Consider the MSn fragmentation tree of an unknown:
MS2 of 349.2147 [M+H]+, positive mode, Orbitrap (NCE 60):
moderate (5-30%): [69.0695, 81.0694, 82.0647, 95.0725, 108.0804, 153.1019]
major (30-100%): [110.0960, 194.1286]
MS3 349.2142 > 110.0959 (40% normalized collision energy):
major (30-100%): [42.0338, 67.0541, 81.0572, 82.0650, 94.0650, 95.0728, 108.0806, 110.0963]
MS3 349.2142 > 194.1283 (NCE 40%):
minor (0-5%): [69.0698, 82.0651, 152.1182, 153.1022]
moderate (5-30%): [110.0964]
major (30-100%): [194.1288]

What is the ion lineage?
C17H26FN6O+ -(C10H14FN5O)-> C7H12N+
C17H26FN6O+ -(C7H10FN3)-> C10H16N3O+
Molecular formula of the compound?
C17H25FN6O
Compound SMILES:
CCc1ncnc(N(C)CC2CCN(Cc3noc(C)n3)CC2)c1F
